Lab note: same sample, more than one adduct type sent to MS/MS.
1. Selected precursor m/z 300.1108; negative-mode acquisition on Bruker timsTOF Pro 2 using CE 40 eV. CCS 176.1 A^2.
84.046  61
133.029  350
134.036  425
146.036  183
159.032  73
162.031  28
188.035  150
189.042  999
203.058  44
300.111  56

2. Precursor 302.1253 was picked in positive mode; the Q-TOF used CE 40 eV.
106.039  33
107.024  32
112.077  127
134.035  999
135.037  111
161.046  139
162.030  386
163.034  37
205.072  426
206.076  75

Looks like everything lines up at 301.1181 from 300.1108 as [M-H]-; 301.1180 from 302.1253 as [M+H]+ neutral.
From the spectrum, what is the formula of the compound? C14H15N5O3
Identify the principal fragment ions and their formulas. from the [M+H]+ precursor, 205.072 C9H9N4O2+, 162.030 C7H4N3O2+, 161.046 C7H5N4O+, 134.035 C6H4N3O+, 112.077 C6H10NO+
In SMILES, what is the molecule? O=C(c1ccc2[nH]c(=O)[nH]c2n1)N1CCN(C(=O)C2CC2)C1
